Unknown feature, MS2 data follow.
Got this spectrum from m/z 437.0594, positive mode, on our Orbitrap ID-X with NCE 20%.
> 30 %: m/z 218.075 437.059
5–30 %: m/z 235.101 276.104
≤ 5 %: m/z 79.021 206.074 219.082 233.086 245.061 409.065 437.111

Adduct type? [M+H]+
Elemental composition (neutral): C19H18Cl2N4O2S
Key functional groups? amide, thioether, benzene ring, aryl chloride
Structural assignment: C(=O)(COc1ccc(Cl)cc1Cl)NCc1nnc(SC)n1-c1cccc(C)c1
